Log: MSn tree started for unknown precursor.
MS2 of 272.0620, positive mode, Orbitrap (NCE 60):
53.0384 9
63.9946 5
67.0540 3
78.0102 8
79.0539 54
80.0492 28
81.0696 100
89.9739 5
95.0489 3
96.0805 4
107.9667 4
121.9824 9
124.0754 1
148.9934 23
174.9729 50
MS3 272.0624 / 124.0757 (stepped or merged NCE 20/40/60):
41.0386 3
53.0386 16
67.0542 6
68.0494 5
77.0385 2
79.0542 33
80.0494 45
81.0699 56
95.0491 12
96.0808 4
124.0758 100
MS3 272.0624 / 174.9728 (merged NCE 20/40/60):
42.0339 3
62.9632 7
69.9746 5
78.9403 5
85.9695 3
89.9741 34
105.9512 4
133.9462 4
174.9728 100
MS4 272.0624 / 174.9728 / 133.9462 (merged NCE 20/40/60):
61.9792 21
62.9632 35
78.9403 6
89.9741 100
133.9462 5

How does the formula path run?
C11H15ClN3OS+, minus C4H5ClN2S gives C7H10NO+
C11H15ClN3OS+, minus C6H11N gives C5H4ClN2OS+, minus C2H3N gives C3HClNOS+
Adduct: [M+H]+
Formula: C11H14ClN3OS
Smiles: Cc1nsc(NC(=O)N2CC3CCCC32)c1Cl
